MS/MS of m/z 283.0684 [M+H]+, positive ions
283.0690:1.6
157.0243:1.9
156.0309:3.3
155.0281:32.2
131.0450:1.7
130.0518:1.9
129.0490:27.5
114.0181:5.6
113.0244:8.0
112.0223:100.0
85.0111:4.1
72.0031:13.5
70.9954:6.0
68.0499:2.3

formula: C11H14N4OS2
fragments: 155.0281 C6H7N2OS+; 129.0490 C5H9N2S+; 112.0223 C5H6NS+
name: 1,3-bis[(4-methyl-1,3-thiazol-2-yl)methyl]urea
smiles: Cc1csc(CNC(=O)NCc2nc(C)cs2)n1
instrument: Bruker timsTOF Pro 2
collision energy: 20/40/60 eV combined
ccs: 161.3
